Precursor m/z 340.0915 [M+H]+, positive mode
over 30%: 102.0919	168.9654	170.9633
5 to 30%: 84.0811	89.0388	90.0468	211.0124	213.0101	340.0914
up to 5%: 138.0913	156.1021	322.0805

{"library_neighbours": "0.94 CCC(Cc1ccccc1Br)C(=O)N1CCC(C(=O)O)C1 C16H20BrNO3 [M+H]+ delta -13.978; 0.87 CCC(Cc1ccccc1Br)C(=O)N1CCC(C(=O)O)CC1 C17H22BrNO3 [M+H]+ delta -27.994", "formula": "C16H22BrNO2", "precursor_ion": "C16H23BrNO2+", "fragments": "211.0124 C10H12Br+; 168.9654 C7H6Br+; 102.0919 C5H12NO+; 90.0468 C7H6+; 84.0811 C5H10N+", "diagnostic_ions": "84.0811 = tetrahydropyridinium (piperidine type)", "smiles": "CCC(Cc1cccc(Br)c1)C(=O)N1CCC(O)CC1", "name": "2-[(3-bromophenyl)methyl]-1-(4-hydroxypiperidin-1-yl)butan-1-one", "instrument": "Bruker timsTOF Pro 2", "collision_energy": "stepped 20/40/60 eV", "ccs": "167.3"}
